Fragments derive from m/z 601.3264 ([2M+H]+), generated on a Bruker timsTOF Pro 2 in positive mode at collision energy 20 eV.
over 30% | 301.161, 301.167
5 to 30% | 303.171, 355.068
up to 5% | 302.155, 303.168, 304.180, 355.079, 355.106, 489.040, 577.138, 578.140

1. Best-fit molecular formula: C16H20N4O2
2. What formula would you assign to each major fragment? 301.167 C16H21N4O2+
3. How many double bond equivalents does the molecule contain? 9
